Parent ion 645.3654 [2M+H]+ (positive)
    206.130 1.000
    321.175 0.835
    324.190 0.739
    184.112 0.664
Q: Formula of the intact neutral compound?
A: C19H22N4O
Q: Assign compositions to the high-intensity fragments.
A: 206.130 C11H16N3O+; 184.112 C13H14N+
Q: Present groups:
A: amide, benzene ring, indole, piperidine, pyrazole
Q: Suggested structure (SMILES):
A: CCc1cc(C(=O)N2CCCCC2c2cc3ccccc3[nH]2)[nH]n1
Q: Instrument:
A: Bruker timsTOF Pro 2
Q: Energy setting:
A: 40 eV
Q: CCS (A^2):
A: 236.6
